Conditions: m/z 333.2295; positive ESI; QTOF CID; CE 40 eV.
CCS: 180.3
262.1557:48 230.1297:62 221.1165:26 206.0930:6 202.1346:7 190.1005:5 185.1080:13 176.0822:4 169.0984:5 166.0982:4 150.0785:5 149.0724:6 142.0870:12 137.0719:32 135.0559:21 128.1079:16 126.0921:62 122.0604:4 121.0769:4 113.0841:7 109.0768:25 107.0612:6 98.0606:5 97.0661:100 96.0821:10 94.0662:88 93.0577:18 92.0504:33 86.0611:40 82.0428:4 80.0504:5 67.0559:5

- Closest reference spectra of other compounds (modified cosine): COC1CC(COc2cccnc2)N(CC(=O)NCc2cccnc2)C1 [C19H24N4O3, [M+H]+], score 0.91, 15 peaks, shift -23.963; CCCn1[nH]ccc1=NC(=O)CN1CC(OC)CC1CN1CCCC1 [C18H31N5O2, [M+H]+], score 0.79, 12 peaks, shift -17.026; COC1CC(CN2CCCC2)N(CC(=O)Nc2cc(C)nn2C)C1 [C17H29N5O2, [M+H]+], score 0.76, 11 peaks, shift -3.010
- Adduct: [M+H]+
- Formulas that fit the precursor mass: C11H28N10S (+0.9 ppm), C18H28N4O2 (+3.0 ppm), C13H28F4N4O (+6.9 ppm); 14 CHNOPSFCl formulas within 10 ppm
- What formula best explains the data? C18H28N4O2
- What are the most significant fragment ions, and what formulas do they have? 126.0921 C7H12NO+; 97.0661 C6H9O+; 94.0662 C6H8N+
- Molecular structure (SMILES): C1(OC)CC(CN2CCCC2)N(CC(=O)NCc2cccnc2)C1
